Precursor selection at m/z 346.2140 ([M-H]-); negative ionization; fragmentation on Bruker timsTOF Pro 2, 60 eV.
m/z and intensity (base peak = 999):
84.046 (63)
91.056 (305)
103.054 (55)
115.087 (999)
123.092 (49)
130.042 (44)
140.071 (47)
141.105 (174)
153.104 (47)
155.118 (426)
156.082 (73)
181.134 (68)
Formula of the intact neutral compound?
C19H29N3O3
Translate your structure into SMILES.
CC(=O)NC(C(=O)NCC1CC(O)CN1Cc1ccccc1)C(C)C
